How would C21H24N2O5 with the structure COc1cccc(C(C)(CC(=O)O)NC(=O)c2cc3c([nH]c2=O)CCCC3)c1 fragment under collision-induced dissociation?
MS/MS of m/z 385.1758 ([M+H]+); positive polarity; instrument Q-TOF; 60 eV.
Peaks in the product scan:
91.0545 <10> C7H7+, 93.0703 <4>, 103.0545 <2> C8H7+, 107.0493 <3> C7H7O+, 115.0547 <4> C9H7+, 117.0699 <3> C9H9+, 120.0813 <6> C8H10N+, 132.0573 <3> C9H8O+, 147.0807 <4> C10H11O+, 148.0763 <6> C9H10NO+, 176.0713 <100> C10H10NO2+
Ion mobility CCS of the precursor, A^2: 194.9
